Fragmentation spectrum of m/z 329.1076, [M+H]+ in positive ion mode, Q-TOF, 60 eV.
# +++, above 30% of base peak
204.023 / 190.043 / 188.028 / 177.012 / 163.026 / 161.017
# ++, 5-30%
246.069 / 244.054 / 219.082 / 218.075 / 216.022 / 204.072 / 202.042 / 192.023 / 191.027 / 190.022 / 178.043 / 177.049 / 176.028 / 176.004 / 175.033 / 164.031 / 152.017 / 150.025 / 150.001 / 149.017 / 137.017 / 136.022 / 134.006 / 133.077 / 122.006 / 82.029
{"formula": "C16H16N4O2S", "precursor_ion": "C16H17N4O2S+", "fragments": "204.023 C9H6N3OS+, 188.028 C9H6N3S+, 161.017 C8H5N2S+", "smiles": "C1CCCN1c1nc2ccc(NC(=O)c3cc(C)no3)cc2s1"}
